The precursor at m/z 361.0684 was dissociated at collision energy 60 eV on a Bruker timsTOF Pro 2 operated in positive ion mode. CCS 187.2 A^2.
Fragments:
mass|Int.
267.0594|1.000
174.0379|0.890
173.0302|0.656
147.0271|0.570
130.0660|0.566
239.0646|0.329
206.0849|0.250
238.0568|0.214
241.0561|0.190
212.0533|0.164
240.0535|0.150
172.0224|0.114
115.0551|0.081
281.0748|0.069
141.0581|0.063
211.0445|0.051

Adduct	[M+H]+
Fragments	267.0594 C15H11N2OS+, 174.0379 C10H8NS+, 130.0660 C9H8N+
Formula	C17H16N2O3S2
Smiles	CC1Cc2cc(-c3csc(-c4ccoc4)n3)ccc2N1S(C)(=O)=O
